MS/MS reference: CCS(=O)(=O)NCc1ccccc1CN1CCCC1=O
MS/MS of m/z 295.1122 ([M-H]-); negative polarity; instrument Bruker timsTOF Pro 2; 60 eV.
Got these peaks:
63.9623:111 78.9730:947 79.9810:999 84.0453:26 108.0131:313
Ion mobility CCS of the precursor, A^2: 168.1
